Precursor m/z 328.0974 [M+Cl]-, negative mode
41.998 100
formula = C16H15N5O
precursor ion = C16H15ClN5O-
smiles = CC1=C(C(=O)Nc2cnn(-c3ncccc3C#N)c2)CCC1
instrument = Orbitrap ID-X
collision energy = NCE 30%
